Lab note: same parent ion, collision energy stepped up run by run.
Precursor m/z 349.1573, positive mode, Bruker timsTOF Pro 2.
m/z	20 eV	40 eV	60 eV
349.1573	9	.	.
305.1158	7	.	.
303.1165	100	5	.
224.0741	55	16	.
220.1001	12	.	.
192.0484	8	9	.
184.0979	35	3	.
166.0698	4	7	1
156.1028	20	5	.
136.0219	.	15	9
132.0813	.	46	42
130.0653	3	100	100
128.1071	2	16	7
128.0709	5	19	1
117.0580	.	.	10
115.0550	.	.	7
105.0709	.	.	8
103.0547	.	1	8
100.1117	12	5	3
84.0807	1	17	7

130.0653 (C9H8N+) becomes the base peak at high energy, while 303.1165 (C16H19N2O2S+) holds that role at low energy.
Q: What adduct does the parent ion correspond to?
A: [M+H]+
Q: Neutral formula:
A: C18H24N2O3S
Q: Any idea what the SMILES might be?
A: C1CC(C(=O)N2CCCSc3ccccc32)CCN1C(=O)OCC
